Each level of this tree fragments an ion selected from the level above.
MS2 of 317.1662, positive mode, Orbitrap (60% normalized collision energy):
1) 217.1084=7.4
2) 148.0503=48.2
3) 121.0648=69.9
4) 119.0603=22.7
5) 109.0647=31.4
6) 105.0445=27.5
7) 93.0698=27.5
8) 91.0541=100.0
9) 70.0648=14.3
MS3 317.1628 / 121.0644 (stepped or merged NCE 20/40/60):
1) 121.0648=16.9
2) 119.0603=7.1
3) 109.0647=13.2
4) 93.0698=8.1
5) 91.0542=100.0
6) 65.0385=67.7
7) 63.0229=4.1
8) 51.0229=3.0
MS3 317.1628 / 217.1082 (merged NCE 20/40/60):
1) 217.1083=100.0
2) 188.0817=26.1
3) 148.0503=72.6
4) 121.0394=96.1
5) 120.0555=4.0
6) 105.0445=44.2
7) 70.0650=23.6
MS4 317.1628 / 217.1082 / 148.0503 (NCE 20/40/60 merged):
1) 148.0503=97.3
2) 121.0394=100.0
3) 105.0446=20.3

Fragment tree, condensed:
C18H22FN2O2+, minus C10H13FN2O gives C8H9O+
ADDUCT	[M+H]+
FORMULA	C18H21FN2O2
SMILES	COc1ccccc1CN1CCC(COc2ccc(F)cn2)C1
